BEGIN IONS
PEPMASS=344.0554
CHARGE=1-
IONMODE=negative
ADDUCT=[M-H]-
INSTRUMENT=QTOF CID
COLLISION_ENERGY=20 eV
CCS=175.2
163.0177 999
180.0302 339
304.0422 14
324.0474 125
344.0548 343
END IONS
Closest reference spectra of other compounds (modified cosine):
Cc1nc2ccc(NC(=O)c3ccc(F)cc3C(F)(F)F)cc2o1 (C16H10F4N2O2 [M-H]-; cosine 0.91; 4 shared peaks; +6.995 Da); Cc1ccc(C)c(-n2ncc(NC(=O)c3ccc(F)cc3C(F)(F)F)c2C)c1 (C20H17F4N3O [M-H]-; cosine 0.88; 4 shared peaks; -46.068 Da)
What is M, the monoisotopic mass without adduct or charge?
345.0624
Empirical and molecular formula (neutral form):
C15H11F4NO4
Fragment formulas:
324.0474 C15H9F3NO4-, 180.0302 C8H6NO4-, 163.0177 C7H3F4-
Losses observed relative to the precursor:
FH (hydrogen fluoride) to 324.0474
Key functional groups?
ester; amide; methoxy; benzene ring; furan; trifluoromethyl; aryl fluoride
Structure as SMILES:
COC(=O)c1ccc(CNC(=O)c2ccc(F)cc2C(F)(F)F)o1
